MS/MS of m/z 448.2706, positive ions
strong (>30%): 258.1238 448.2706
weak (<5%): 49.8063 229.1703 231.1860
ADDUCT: [M+H]+
NEUTRAL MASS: 447.2634
FORMULA: C26H33N5O2
PRECURSOR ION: C26H34N5O2+
SMILES: CCOC(=O)c1nc(NCCCN2CCN(c3cc(C)ccc3C)CC2)c2ccccc2n1
INSTRUMENT: Orbitrap ID-X
COLLISION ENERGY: NCE 20
